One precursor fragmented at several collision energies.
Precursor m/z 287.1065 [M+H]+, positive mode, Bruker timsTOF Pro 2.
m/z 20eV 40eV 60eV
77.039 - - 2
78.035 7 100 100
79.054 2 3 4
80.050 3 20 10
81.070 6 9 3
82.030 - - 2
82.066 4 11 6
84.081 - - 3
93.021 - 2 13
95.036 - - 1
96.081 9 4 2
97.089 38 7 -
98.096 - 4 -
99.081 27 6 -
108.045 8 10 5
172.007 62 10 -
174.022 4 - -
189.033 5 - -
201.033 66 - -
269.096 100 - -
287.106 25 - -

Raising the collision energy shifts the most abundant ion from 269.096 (C12H17N2O3S+) to 78.035 (C5H4N+).
1. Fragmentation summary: 269.096 C12H17N2O3S+; 201.033 C7H9N2O3S+; 172.007 C6H6NO3S+; 99.081 C6H11O+; 97.089 C6H11N+; 93.021 C5H3NO+; 82.066 C5H8N+; 80.050 C5H6N+
2. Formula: C12H18N2O4S
3. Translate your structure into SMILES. O(C)c1ncccc1S(=O)(=O)N1CCCC1(C)CO
